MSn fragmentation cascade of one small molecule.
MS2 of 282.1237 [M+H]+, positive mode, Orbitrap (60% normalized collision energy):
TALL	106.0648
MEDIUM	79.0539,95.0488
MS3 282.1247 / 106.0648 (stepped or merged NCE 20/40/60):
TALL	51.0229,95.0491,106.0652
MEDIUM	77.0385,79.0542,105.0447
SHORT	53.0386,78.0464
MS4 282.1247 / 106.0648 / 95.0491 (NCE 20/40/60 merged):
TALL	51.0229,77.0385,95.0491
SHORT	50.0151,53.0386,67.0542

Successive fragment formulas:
C16H16N3O2+, minus C9H8N2O2 gives C7H8N+
1. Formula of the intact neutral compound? C16H15N3O2
2. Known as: 4-{(phenylamino)acetyl}-3,4-dihydroquinoxalin-2(1h)-one
3. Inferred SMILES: O=C1CN(C(=O)CNc2ccccc2)c2ccccc2N1
